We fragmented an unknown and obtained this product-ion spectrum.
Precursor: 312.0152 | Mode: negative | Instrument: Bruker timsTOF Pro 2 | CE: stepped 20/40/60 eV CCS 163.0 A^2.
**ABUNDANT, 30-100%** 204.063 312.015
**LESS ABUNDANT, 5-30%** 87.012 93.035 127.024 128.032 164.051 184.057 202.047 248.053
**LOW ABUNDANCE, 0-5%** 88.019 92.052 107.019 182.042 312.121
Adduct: [M-H]-
Formula: C13H9F2NO4S
Name: 4-[(3,4-difluorophenyl)sulfamoyl]benzoic acid
Smiles: O=S(=O)(Nc1ccc(F)c(F)c1)c1ccc(C(=O)O)cc1
